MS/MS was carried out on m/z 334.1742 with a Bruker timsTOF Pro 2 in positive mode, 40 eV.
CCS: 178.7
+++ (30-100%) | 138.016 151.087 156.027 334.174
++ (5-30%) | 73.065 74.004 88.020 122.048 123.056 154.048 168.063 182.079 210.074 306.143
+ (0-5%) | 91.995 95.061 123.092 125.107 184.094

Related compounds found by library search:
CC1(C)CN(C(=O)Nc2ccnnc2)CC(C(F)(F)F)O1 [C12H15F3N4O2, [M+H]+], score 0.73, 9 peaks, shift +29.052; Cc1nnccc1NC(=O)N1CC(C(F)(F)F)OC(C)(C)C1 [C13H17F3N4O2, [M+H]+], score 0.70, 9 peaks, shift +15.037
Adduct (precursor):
[M+H]+
Predicted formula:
C15H22F3N3O2
Major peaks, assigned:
156.027 C4H5F3NO2+, 154.048 C5H7F3NO+, 151.087 C8H11N2O+, 138.016 C4H3F3NO+, 123.056 C6H7N2O+
Unsaturation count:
5
Structure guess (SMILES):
CCn1nc(C)c(C(=O)N2CC(C(F)(F)F)OC(C)(C)C2)c1C
